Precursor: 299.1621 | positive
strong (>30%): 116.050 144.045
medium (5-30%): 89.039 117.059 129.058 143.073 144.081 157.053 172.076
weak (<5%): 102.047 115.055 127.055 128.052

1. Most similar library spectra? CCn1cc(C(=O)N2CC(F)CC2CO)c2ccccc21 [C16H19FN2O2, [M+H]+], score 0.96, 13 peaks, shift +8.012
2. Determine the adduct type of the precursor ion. [M+H]+
3. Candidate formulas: C15H18N6O (+2.1 ppm), C14H22N2O5 (+6.5 ppm), C12H22N6OS (-9.2 ppm), C12H28ClN2O2P (-9.6 ppm); 28 CHNOPSFCl formulas within 10 ppm
4. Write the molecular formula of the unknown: C15H18N6O
5. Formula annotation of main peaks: 172.076 C11H10NO+; 144.045 C9H6NO+; 116.050 C8H6N+
6. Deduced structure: CCn1cc(C(=O)Nc2nc(N(C)C)n[nH]2)c2ccccc21
7. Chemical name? N-[3-(dimethylamino)-1H-1,2,4-triazol-5-yl]-1-ethyl-1H-indole-3-carboxamide
8. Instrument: Bruker timsTOF Pro 2
9. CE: 60 eV
10. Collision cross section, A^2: 173.2
